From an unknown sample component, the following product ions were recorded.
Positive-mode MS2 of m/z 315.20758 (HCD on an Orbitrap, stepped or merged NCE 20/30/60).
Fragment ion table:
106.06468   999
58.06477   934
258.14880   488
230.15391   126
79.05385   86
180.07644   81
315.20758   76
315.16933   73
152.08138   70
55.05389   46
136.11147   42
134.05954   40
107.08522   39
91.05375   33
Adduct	[M+H]+
Precursor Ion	C19H27N2O2+
Diagnostic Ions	91.05375 = benzyl/tropylium
Formula	C19H26N2O2
Rdbe	8
Smiles	O=C(CCC1CCCC1)Nc1ccc(CC(=O)NC2CC2)cc1
